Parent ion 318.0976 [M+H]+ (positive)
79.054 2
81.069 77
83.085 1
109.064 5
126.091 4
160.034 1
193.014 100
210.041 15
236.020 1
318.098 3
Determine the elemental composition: C17H19NOS2. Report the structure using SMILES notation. O=C(NCCc1ccc(-c2cccs2)s1)C1CC=CCC1. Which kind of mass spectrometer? Orbitrap ID-X. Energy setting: 30% (normalized).
